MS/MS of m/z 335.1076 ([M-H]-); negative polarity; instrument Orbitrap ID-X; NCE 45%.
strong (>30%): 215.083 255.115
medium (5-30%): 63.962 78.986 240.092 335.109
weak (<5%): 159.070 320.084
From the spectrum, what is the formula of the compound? C16H20N2O4S. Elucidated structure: CC1(C)C(=O)Nc2ccc(C(=O)N3CCC(S(C)(=O)=O)C3)cc21.
